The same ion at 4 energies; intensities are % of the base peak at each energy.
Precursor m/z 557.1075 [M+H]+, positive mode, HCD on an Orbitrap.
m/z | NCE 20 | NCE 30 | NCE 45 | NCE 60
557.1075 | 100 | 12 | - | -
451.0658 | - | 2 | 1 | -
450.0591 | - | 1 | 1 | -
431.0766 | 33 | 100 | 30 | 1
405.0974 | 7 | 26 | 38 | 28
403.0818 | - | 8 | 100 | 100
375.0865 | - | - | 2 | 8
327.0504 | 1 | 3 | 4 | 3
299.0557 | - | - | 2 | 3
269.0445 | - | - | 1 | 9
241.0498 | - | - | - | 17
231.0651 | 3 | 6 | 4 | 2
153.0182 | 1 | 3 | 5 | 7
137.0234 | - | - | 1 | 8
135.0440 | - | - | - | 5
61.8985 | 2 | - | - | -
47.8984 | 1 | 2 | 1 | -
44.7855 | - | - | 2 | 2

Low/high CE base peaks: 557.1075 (C30H21O11+) / 403.0818 (C23H15O7+).
Fragments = 431.0766 C24H15O8+; 405.0974 C23H17O7+; 403.0818 C23H15O7+; 241.0498 C14H9O4+
Formula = C30H20O11
Class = Phenylpropanoids and polyketides > Flavonoids > Biflavonoids and polyflavonoids
Smiles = O=C1c2c(O)cc(O)cc2OC(c2ccc(O)c(O)c2)C1c1c(O)cc(O)c2c(=O)cc(-c3ccc(O)cc3)oc12
Name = 3'-Hydroxy-Volkensiflavon
Reported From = Garcinia nervosa
